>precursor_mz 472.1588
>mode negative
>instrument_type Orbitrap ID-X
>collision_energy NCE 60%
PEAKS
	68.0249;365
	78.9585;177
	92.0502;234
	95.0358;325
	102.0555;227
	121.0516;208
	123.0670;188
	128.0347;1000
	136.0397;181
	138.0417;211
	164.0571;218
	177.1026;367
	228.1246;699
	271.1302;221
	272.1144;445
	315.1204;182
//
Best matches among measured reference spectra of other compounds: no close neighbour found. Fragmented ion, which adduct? [M-H]-. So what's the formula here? C20H23N7O7. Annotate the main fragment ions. 177.1026 C10H13N2O-; 128.0347 C5H6NO3-; 95.0358 C3H3N4-. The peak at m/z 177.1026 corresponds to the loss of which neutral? C10H9N5O6. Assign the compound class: Pterins and derivatives. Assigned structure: Nc1nc(=O)c2c([nH]1)NCC(CNc1ccc(C(=O)NC(CCC(=O)O)C(=O)O)cc1)N2C=O. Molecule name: Calcium levofolinate. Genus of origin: Homo.
